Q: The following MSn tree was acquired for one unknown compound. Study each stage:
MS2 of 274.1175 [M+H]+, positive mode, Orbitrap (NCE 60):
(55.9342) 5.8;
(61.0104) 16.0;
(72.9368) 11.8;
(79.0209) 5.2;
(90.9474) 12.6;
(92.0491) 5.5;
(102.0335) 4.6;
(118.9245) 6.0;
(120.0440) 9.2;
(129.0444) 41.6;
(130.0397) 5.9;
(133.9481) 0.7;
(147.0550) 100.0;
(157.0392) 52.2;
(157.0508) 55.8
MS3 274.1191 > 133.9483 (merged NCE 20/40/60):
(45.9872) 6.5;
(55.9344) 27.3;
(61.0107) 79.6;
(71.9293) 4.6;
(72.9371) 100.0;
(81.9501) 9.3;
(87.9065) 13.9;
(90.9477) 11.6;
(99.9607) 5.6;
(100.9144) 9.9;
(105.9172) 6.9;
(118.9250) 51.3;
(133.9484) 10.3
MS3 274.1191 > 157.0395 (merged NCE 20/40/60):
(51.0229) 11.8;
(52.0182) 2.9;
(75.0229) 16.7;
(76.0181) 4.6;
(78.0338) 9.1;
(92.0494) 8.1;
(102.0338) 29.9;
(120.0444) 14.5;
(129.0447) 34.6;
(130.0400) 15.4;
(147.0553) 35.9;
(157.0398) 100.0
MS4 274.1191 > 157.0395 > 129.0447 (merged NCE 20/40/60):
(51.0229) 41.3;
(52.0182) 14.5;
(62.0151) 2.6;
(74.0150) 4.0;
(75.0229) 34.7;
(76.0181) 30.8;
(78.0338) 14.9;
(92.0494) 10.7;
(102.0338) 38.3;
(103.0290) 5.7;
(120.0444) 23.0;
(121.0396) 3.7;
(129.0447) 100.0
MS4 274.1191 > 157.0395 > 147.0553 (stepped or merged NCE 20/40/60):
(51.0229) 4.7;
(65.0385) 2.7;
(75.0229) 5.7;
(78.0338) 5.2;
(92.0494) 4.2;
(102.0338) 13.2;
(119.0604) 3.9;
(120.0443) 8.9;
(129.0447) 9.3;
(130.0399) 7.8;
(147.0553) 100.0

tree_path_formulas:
C14H16N3O3+ -(C5H11NO2)-> C9H5N2O+ -(CO)-> C8H5N2+
1. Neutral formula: C14H15N3O3
2. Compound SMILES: O=C(O)CCCCNC(=O)c1ccc2nccnc2c1
